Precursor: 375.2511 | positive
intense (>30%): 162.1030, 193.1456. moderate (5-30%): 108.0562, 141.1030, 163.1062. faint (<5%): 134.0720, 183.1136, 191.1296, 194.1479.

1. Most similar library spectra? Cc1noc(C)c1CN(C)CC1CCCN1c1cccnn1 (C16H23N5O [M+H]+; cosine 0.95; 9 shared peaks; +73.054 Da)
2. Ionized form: [M+H]+
3. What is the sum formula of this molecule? C19H30N6O2
4. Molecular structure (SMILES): CC(=O)N1CCCC(CNC(=O)N(C)C2CCCN(c3cccnn3)C2)C1
5. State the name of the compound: 1-[(1-acetylpiperidin-3-yl)methyl]-3-methyl-3-[1-(pyridazin-3-yl)piperidin-3-yl]urea
6. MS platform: Bruker timsTOF Pro 2
7. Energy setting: 40 eV
8. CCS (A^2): 184.6
